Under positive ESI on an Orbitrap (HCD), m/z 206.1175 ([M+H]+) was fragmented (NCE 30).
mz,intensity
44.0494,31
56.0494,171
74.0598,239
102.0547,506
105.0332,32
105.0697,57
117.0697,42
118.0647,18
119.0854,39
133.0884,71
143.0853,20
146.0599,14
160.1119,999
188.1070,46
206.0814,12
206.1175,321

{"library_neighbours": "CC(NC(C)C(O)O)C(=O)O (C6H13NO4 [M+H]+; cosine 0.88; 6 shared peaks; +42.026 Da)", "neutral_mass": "205.1103", "candidate_formulas": "C12H15NO2 (-0.3 ppm), C5H15N7S (-3.6 ppm), C7H16ClN5 (+3.9 ppm)", "formula": "C12H15NO2", "precursor_ion": "C12H16NO2+", "fragments": "188.1070 C12H14NO+, 160.1119 C11H14N+, 133.0884 C9H11N+, 117.0697 C9H9+, 105.0697 C8H9+, 102.0547 C4H8NO2+, 74.0598 C3H8NO+, 56.0494 C3H6N+", "rdbe": "6", "groups": "carboxylic acid; tertiary amine; benzene ring", "smiles": "C1Cc2ccccc2CN1C(C)C(=O)O"}
